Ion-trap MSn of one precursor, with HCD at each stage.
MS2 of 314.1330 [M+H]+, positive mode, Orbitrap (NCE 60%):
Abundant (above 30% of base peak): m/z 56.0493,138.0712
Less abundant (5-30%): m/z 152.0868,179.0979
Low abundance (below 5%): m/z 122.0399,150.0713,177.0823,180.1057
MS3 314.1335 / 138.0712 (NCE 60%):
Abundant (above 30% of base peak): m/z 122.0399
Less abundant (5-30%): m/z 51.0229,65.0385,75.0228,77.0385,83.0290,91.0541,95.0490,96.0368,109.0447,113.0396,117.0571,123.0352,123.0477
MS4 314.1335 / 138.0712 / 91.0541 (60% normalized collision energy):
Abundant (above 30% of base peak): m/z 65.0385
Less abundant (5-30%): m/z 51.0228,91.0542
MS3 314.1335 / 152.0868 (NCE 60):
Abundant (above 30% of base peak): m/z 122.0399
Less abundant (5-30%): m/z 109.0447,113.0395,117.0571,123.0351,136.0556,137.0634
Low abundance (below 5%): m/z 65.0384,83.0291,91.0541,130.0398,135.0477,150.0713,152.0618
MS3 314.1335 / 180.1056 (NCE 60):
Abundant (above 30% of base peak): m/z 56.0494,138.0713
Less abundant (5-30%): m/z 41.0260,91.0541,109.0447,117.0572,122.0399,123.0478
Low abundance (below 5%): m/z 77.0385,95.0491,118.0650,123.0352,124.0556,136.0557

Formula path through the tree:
C14H21FN3O2S+, minus C6H12N2O2S gives C8H9FN+, minus CH2FN gives C7H7+
C14H21FN3O2S+, minus C5H10N2O2S gives C9H11FN+
formula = C14H20FN3O2S
smiles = O=S(=O)(N1CCCC1)N1CCN(c2ccccc2F)CC1
